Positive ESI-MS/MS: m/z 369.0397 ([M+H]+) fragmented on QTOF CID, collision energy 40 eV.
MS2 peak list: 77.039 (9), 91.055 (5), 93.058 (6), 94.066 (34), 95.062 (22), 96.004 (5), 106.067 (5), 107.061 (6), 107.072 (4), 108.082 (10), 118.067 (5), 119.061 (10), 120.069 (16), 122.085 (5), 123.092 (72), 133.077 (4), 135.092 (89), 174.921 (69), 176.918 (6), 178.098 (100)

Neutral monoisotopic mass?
368.0306
State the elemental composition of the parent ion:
C14H18BrN4OS+
Exercise: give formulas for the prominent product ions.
178.098 C9H12N3O+, 174.921 C5H4BrS+, 135.092 C8H11N2+, 123.092 C7H11N2+, 95.062 C5H7N2+
The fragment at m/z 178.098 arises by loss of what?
C5H6BrNS
Top-ranked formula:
C14H17BrN4OS
functional_groups:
urea, thiophene, pyrazole, aryl bromide
Compound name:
1-[(5-bromothiophen-2-yl)methyl]-3-[(4-cyclopropyl-1-methyl-1H-pyrazol-5-yl)methyl]urea
Annotation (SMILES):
c1(C2CC2)cnn(C)c1CNC(=O)NCc1ccc(Br)s1
